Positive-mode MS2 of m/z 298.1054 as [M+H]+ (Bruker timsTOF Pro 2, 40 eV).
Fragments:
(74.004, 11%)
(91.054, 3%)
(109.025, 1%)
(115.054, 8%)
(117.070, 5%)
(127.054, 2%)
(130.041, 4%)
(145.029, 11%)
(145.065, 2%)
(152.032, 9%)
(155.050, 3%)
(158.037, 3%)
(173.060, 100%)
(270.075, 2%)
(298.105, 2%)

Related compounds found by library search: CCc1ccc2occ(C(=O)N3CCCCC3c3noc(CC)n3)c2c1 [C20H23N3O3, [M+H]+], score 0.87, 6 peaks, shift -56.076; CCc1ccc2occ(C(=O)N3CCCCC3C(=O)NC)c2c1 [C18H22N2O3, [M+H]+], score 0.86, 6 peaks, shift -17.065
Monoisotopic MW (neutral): 297.0977
State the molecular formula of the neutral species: C15H14F3NO2
Which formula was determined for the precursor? C15H15F3NO2+
Structure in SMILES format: CCc1ccc2occ(C(=O)N3CC(C(F)(F)F)C3)c2c1
